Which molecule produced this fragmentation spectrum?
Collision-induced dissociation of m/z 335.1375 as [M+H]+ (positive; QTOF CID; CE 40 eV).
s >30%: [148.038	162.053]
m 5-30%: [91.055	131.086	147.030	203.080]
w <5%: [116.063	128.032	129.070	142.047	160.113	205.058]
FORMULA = C18H17F3N2O
SMILES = CN(C(=O)c1ccncc1C(F)(F)F)C1CC(c2ccccc2)C1
NAME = N-methyl-N-(3-phenylcyclobutyl)-3-(trifluoromethyl)pyridine-4-carboxamide
